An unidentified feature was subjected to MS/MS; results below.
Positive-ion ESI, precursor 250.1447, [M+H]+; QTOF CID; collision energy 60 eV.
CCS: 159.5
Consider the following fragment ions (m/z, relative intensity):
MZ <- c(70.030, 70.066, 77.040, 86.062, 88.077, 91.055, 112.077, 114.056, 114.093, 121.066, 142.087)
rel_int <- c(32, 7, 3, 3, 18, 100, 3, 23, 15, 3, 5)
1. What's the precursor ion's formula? C14H20NO3+
2. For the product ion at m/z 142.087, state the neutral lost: C7H8O
3. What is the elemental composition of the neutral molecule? C14H19NO3
4. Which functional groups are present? amide, benzene ring, morpholine
5. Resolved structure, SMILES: Cc1ccccc1OCCC(=O)N1CCOCC1
